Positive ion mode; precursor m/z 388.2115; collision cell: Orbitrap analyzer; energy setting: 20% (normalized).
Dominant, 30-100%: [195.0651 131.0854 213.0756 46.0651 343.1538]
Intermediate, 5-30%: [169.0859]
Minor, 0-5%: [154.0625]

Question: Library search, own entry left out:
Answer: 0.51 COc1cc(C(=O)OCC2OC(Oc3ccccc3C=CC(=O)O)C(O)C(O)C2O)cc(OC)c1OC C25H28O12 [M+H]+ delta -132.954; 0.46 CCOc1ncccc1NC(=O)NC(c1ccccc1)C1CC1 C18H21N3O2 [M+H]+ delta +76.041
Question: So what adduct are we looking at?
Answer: [M+H]+
Question: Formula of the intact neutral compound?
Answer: C22H29NO5
Question: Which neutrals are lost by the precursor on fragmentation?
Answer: C2H7N (dimethylamine or ethylamine) to 343.1538
Question: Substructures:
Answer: ester; methoxy; tertiary amine; benzene ring
Question: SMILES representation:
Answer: O(CC(CC)(c1ccccc1)N(C)C)C(=O)c1cc(OC)c(OC)c(OC)c1
